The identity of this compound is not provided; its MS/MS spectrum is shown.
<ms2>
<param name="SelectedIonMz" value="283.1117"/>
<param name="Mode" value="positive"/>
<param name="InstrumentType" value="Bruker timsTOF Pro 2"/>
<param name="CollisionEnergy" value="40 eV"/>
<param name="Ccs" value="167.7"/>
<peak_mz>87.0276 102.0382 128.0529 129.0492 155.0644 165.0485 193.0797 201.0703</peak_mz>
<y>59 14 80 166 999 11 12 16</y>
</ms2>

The [M+H]+ assignment implies a neutral mass of 283.1117 - 1.0073 = 282.1044 Da.
For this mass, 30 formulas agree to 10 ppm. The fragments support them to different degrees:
C10H19FN2O4S -1.9 ppm, 98%
C13H18N2O3S +2.2 ppm, 100%
C7H19N6O2PS +5.8 ppm, 100%
C11H15FN6S -6.6 ppm, 100%
Although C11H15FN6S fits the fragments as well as C13H18N2O3S does, the formula is C13H18N2O3S (+2.2 ppm, RDBE 6).
Given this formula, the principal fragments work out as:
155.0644 C7H11N2S+, loss of C6H8O3
129.0492 C5H9N2S+, loss of C8H10O3
The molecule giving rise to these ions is Cc1nc(NC(=O)C(C)OC(=O)C2CCC2)sc1C (C13H18N2O3S).
